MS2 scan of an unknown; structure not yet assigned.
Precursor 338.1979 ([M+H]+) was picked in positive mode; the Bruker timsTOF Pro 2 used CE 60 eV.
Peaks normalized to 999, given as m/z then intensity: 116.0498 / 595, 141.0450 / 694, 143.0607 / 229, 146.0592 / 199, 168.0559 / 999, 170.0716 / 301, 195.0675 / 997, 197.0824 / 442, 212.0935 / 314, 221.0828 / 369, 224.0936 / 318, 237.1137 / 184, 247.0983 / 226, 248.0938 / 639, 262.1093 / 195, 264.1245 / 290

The [M+H]+ assignment implies a neutral mass of 338.1979 - 1.0073 = 337.1906 Da.
10 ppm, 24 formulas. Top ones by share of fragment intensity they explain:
C16H32FNOS2 -0.9 ppm, 57%
C19H23N5O +1.1 ppm, 85%
C17H28N3O2P -3.8 ppm, 65%
C18H27NO5 +5.0 ppm, 53%
Most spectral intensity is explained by C19H23N5O; it sits at +1.1 ppm with RDBE 11.
Fragments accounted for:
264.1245 C15H14N5+, loss of C4H10O
262.1093 C15H12N5+, loss of C4H12O
248.0938 C14H10N5+, loss of C5H14O
247.0983 C15H11N4+, loss of C4H13NO
224.0936 C12H10N5+, loss of C7H14O
221.0828 C13H9N4+, loss of C6H15NO
212.0935 C11H10N5+, loss of C8H14O
197.0824 C11H9N4+, loss of C8H15NO
195.0675 C11H7N4+, loss of C8H17NO
Substructures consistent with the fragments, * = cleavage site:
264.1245 *C1CCN(c2ncnc3c2ncn3-c2ccccc2)C1
262.1093 *C1CCN(c2ncnc3c2ncn3-c2ccccc2)C1
248.0938 *CCN(C*)c1ncnc2c1ncn2-c1ccccc1
212.0935 *N(*)c1ncnc2c1ncn2-c1ccccc1
The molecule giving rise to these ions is CC(C)COC1CCN(c2ncnc3c2ncn3-c2ccccc2)C1 (C19H23N5O).
